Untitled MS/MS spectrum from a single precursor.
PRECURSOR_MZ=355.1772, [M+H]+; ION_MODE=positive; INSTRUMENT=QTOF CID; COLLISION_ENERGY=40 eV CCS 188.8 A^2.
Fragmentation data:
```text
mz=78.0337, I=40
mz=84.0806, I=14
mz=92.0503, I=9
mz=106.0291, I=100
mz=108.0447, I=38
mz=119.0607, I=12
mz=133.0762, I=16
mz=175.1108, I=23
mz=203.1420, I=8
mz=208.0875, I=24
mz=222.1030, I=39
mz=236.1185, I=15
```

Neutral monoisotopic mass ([M+H]+): 355.1772 - 1.0073 = 354.1699 Da
51 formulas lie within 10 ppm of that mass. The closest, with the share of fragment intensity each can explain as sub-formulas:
C19H22N4O3 +2.1 ppm, 100%
C13H23N8O2P +5.0 ppm, 93%
C12H19FN10O2 +6.4 ppm, 100%
Tied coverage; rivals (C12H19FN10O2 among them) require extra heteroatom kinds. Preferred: C19H22N4O3, +2.1 ppm, RDBE 11.
Diagnostic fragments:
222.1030 C14H12N3+, loss of C5H11NO3
208.0875 C13H10N3+, loss of C6H13NO3
108.0447 C6H6NO+, loss of C13H17N3O2
106.0291 C6H4NO+, loss of C13H19N3O2
78.0337 C5H4N+, loss of C14H19N3O3
Fragment-to-structure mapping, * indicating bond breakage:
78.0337 *c1ccc(*)nc1
The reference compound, c1cccc(N2CCN(CC)CC2)c1NC(=O)c1ccc(C(=O)O)nc1, has the formula C19H22N4O3.
